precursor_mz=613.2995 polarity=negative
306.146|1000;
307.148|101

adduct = [2M-H]-
neutral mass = 307.1532
formula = C15H21N3O4
fragments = 306.146 C15H20N3O4-
instrument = Bruker timsTOF Pro 2
collision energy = 20 eV
ccs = 246.1
